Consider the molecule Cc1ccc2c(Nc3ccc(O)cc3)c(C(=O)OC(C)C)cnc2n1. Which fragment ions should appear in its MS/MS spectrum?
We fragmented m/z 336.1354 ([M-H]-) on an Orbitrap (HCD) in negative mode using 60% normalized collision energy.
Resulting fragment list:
208.087 Th, 21 (C13H10N3-)
220.087 Th, 40 (C14H10N3-)
247.074 Th, 178
248.082 Th, 999 (C15H10N3O-)
249.090 Th, 161
250.098 Th, 250 (C15H12N3O-)
275.069 Th, 119
276.077 Th, 63 (C16H10N3O2-)
